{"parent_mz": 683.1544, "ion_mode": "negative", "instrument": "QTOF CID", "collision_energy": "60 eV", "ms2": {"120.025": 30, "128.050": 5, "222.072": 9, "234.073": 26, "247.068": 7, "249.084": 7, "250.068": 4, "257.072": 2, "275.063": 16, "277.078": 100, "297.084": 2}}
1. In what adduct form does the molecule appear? [2M-H]-
2. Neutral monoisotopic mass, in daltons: 342.0816
3. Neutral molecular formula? C18H12F2N2O3
4. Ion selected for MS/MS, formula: C36H23F4N4O6-
5. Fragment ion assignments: 277.078 C17H10FN2O-, 275.063 C17H8FN2O-, 249.084 C16H10FN2-, 128.050 C9H6N-, 120.025 C7H3FN-
6. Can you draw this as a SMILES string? O=C(NC(C(=O)O)c1ccc(F)cc1F)c1ccc2ncccc2c1
